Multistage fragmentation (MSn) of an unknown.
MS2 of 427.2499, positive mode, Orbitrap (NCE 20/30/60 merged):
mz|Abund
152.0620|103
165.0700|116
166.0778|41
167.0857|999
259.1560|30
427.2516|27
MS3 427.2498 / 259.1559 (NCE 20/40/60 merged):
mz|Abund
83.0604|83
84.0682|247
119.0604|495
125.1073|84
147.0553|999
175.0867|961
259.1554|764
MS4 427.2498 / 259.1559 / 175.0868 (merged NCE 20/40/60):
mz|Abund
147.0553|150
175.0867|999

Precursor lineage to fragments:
C27H31N4O+, minus C13H12 gives C14H19N4O+, minus C4H8N2 gives C10H11N2O+
Q: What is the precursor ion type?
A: [M+H]+
Q: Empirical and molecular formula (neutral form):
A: C27H30N4O
Q: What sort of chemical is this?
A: Benzene and substituted derivatives / Diphenylmethanes
Q: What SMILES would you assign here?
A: c1ccccc1C(c1ccccc1)N1CCN(CCCn2c(=O)[nH]c3ccccc32)CC1
Q: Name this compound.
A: oxatomide
